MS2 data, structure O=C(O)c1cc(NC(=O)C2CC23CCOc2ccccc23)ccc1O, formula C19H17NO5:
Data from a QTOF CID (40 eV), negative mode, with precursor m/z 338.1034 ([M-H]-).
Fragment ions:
strong (>30%): 107.0377 159.0818
medium (5-30%): 134.0251 251.1076 294.1135 223.0771 152.0355
weak (<5%): 185.0609 157.0661 161.0476 93.0346 131.0497
